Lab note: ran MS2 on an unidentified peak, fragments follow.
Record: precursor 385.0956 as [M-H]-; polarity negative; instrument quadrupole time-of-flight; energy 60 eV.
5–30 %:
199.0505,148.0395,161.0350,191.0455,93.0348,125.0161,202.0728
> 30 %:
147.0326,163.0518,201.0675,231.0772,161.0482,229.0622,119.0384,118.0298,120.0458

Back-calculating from [M-H]-, 385.0956 + 1.0073 yields a neutral mass of 386.1029 Da.
formula_candidates=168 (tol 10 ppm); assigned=C20H19ClN2O4; error=-1.2 ppm; rdbe=12
Product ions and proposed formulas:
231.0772 C12H11N2O3-, loss of C8H7ClO
229.0622 C12H9N2O3-, loss of C8H9ClO
201.0675 C11H9N2O2-, loss of C9H9ClO2
199.0505 C11H7N2O2-, loss of C9H11ClO2
163.0518 C8H7N2O2-, loss of C12H11ClO2
120.0458 C7H6NO-, loss of C13H12ClNO3
118.0298 C7H4NO-, loss of C13H14ClNO3
These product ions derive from O=C1COc2cc(C(=O)NC3(Cc4ccc(Cl)cc4)CCOC3)ccc2N1, molecular formula C20H19ClN2O4.
